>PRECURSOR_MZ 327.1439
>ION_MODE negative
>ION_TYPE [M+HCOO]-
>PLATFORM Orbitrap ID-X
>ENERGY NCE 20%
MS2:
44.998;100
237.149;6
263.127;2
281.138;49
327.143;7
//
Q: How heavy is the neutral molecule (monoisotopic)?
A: 282.1467
Q: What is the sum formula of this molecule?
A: C15H22O5
Q: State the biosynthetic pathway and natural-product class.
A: Terpenoids / Sesquiterpenoids / Lactarane sesquiterpenoids
Q: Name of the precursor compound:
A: Lactarorufin B
Q: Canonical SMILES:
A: CC1(CO)CC2C(O)C3=C(CC(C)(O)C2C1)C(=O)OC3
